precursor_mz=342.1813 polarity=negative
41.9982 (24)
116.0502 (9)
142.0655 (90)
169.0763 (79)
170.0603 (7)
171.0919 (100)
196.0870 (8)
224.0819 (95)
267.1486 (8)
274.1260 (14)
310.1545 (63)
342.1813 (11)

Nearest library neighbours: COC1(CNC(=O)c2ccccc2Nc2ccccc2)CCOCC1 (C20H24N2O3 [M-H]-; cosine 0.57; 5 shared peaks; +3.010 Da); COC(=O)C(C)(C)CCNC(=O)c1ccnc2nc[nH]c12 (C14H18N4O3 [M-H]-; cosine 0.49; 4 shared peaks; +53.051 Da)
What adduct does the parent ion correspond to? [M-H]-
Monoisotopic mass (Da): 343.1896
Formula: C19H25N3O3
Write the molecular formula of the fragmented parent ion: C19H24N3O3-
Structure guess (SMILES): O=C(OC)C(CC(C)C)NC(=O)N1CCc2c([nH]c3ccccc23)C1
MS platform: Orbitrap ID-X, MSn scans merged into one pseudo-MS2
Energy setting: stepped or merged NCE 20/30/40/60
